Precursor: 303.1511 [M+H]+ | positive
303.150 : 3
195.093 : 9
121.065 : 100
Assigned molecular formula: C17H19FN2O2
Diagnostic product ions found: 121.065 = methoxybenzyl
Resolved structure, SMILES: COc1ccc(CN(C)C(=O)NCc2ccccc2F)cc1
Annotated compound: 1-[(2-fluorophenyl)methyl]-3-[(4-methoxyphenyl)methyl]-3-methylurea
Instrument: Bruker timsTOF Pro 2
Collision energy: 20 eV
Collision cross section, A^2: 167.1
